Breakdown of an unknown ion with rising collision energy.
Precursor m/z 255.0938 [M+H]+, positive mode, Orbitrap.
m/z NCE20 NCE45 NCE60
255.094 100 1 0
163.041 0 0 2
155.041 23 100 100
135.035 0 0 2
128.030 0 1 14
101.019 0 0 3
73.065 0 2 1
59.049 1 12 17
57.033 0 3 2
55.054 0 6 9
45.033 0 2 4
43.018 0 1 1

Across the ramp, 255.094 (C12H13F2N2O2+) is the base peak at the low end and 155.041 (C7H5F2N2+) at the high end.
1. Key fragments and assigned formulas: 155.041 C7H5F2N2+, 59.049 C3H7O+
2. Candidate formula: C12H12F2N2O2
3. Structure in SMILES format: CC(C)C(C(=O)O)n1cnc2cc(F)c(F)cc21
